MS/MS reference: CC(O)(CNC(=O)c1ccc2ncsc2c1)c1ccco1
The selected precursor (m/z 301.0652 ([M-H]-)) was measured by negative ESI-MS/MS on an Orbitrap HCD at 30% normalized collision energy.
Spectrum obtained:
**big peaks (30-100%)** 233.0382
**mid-size peaks (5-30%)** 98.0242, 134.0064, 215.9991
**small peaks (0-5%)** 70.0293, 191.0277, 204.0115, 301.0644
